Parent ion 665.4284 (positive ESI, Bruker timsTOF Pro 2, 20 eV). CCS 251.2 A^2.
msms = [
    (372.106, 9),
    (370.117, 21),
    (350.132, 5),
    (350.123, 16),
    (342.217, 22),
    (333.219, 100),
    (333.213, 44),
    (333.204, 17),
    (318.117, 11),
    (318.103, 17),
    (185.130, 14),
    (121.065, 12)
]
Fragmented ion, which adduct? [2M+H]+. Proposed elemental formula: C19H28N2O3. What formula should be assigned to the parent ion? C38H57N4O6+. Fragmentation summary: 185.130 C9H17N2O2+; 121.065 C8H9O+. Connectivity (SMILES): O(C)c1ccccc1C(CC)NC(=O)NC1C2CCOC2C1(C)C. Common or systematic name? 3-{7,7-dimethyl-2-oxabicyclo[3.2.0]heptan-6-yl}-1-[1-(2-methoxyphenyl)propyl]urea.
